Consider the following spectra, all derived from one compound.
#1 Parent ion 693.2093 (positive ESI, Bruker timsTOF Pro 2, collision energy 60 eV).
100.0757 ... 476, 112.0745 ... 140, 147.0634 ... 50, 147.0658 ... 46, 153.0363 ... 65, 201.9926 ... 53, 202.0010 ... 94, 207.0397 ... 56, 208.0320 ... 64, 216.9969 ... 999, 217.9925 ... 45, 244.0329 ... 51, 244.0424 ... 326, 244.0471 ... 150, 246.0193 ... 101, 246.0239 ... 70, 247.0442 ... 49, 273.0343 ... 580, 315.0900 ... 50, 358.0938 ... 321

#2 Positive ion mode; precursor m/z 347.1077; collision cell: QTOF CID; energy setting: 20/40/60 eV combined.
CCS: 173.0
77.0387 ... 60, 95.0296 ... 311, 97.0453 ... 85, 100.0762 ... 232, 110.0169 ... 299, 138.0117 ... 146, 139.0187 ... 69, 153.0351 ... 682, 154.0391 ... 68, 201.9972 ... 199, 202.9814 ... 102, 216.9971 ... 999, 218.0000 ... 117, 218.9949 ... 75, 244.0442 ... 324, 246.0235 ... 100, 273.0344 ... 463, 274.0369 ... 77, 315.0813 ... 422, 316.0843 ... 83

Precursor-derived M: 346.1010 from 693.2093 as [2M+H]+; 346.1004 from 347.1077 as [M+H]+.
Chemical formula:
C14H19FN2O5S
Give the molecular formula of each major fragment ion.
from the [M+H]+ precursor, 315.0813 C13H16FN2O4S+, 273.0344 C10H10FN2O4S+, 244.0442 C10H11FNO3S+, 216.9971 C8H6FO4S+, 153.0351 C8H6FO2+
Assigned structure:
COC(=O)c1ccc(F)cc1S(=O)(=O)N(C)CC(=O)NC(C)C
